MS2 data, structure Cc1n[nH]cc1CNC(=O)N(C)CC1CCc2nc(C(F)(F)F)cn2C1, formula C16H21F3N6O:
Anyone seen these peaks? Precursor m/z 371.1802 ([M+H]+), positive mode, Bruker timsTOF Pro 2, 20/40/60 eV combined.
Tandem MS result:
{"mz_values": [83.0607,95.0610,183.0732,189.0638,201.0636,203.0795,257.1204,277.1275,289.1270,331.1679,351.1741,371.1802],
 "intensity_values": [15,71,18,16,29,29,14,100,38,10,28,77],
 "annotation": ["C4H7N2+","","C9H9F2N2+","C8H8F3N2+","C9H8F3N2+","C9H10F3N2+","C11H15F2N4O+","C11H16F3N4O+","C12H16F3N4O+","C16H20FN6O+","C16H21F2N6O+","C16H22F3N6O+"]}
